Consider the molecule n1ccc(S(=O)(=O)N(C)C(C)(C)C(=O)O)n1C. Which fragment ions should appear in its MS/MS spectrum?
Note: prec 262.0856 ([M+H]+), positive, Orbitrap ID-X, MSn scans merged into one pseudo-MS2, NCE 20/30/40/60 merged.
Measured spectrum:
High, 30-100%: m/z 83.0603,176.0487,262.0854
Mid, 5-30%: m/z 42.0338,55.0416,81.0446,82.0525,93.9957
